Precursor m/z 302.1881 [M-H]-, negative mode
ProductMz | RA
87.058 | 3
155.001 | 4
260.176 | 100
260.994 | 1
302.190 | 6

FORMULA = C17H25N3O2
PRECURSOR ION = C17H24N3O2-
FRAGMENTS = 260.176 C15H22N3O-
GROUPS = amide, aniline nitrogen, benzene ring, pyrrolidine
SMILES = C1CCN(c2cccc(C(C)NC(=O)CN(C)C(C)=O)c2)C1
INSTRUMENT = Bruker timsTOF Pro 2
COLLISION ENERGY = 20 eV
CCS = 179.8
